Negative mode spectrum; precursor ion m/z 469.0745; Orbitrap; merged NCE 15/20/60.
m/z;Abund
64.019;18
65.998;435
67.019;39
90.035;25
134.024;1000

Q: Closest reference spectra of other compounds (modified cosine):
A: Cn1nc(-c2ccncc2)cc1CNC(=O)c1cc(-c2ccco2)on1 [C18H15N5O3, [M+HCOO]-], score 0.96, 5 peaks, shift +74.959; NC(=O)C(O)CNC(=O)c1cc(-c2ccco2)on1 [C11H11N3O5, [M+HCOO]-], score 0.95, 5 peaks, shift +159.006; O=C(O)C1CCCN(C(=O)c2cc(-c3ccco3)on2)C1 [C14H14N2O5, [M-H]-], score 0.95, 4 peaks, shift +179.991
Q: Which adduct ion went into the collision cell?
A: [M-H]-
Q: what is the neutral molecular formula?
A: C20H12F6N4O3
Q: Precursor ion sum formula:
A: C20H11F6N4O3-
Q: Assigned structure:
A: c1(C(=O)Nc2cnn(Cc3ccc(C(F)(F)F)cc3C(F)(F)F)c2)cc(-c2ccco2)on1
Q: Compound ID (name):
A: Ceapin-A7
